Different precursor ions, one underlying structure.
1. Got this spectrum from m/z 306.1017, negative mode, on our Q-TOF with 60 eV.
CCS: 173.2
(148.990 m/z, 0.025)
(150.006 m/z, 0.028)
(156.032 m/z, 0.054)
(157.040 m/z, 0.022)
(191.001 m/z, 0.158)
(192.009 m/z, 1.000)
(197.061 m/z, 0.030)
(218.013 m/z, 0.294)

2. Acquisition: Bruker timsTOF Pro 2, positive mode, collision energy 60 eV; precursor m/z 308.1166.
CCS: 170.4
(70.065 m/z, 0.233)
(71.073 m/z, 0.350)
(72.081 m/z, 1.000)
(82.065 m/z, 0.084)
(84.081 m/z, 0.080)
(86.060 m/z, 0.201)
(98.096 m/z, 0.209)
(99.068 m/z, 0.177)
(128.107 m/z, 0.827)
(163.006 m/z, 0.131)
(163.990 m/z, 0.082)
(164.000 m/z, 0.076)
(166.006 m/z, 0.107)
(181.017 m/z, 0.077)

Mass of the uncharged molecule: 307.1090 from 306.1017 as [M-H]-, 307.1093 from 308.1166 as [M+H]+.
Formula: C15H18ClN3O2
Fragments: from the [M-H]- precursor, 218.013 C10H5ClN3O-, 191.001 C9H4ClN2O-
Name: 6-chloro-2-[(6-methyl-1,4-oxazepan-4-yl)methyl]-3,4-dihydroquinazolin-4-one
Smiles: CC1COCCN(Cc2nc3ccc(Cl)cc3c(=O)[nH]2)C1
